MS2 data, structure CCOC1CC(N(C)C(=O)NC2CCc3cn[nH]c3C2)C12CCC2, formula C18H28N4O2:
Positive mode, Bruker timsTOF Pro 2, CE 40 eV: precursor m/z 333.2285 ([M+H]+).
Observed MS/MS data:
>30%	77.0386	91.0546	93.0703	95.0858	96.0813	121.0764	124.1125	170.1544
5-30%	83.0858	94.0652	108.0813	109.0887	111.0807	122.0965	164.0825
<5%	79.0542	81.0574	81.0700	82.0655	139.1123
